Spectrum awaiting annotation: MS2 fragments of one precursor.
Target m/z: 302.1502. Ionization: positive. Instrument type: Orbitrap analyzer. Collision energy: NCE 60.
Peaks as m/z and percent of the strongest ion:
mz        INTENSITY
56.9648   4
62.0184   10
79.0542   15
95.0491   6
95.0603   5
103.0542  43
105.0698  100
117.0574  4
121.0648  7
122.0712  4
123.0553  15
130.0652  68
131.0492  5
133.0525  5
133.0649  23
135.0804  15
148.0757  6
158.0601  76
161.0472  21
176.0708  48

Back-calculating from [M+H]+, 302.1502 - 1.0073 yields a neutral mass of 301.1429 Da.
Candidates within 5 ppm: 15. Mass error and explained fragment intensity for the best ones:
C16H19N3O3 +0.9 ppm, 97%
C9H19N9OS -1.3 ppm, 69%
C14H21F2N3S +1.7 ppm, 52%
C11H20ClN7O +3.8 ppm, 62%
C10H20N7O2P +4.4 ppm, 81%
Consensus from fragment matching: C16H19N3O3 (+0.9 ppm error, RDBE 9).
Breaking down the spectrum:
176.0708 C10H10NO2+, loss of C6H10N2O
158.0601 C10H8NO+, loss of C6H12N2O2
130.0652 C9H8N+, loss of C7H12N2O3
105.0698 C8H9+, loss of C8H11N3O3
103.0542 C8H7+, loss of C8H13N3O3
Interpreted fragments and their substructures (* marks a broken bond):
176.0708 *C(=O)N1CCc2ccc(O)cc2C1
158.0601 *C(=O)N1CCc2ccc(*)cc2C1
130.0652 *c1ccc2c(c1)CN(*)CC2
Structure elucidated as CCc1onc(C)c1NC(=O)N1CCc2ccc(O)cc2C1; its formula is C16H19N3O3.
